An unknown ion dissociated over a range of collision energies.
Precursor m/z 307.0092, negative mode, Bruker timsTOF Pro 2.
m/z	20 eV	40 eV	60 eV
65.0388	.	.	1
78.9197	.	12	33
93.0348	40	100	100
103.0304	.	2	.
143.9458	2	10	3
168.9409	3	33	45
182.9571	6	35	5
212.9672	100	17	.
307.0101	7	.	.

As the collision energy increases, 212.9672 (C7H6BrN2O-) gives way to 93.0348 (C6H5O-) as the dominant ion.
adduct	[M-H]-
formula	C13H13BrN2O2
smiles	O=C(NCCOc1ccccc1)c1cc(Br)c[nH]1
